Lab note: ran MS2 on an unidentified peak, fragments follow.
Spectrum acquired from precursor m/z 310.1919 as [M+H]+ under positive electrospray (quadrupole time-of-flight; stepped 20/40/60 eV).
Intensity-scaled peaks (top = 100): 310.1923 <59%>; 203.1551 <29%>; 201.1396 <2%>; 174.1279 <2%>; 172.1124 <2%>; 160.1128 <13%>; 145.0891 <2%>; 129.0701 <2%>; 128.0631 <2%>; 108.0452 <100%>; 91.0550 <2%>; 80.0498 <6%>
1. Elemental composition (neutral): C19H23N3O
2. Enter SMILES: Cc1[nH]ccc1C(=O)N1CC2CN(C)C(c3ccccc3)C2C1
3. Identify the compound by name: 2-methyl-3-{5-methyl-4-phenyl-octahydropyrrolo[3,4-c]pyrrole-2-carbonyl}-1H-pyrrole
